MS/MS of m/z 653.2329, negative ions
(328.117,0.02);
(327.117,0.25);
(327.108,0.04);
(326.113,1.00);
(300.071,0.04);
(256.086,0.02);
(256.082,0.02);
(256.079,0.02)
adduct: [2M-H]-
formula: C15H16F3N3O2
rdbe: 8
instrument: Bruker timsTOF Pro 2
collision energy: 40 eV
ccs: 241.3
